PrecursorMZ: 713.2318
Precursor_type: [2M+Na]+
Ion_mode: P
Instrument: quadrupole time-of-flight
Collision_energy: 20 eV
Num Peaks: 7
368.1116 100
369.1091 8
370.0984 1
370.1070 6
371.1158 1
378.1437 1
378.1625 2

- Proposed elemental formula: C16H21F2NO3S
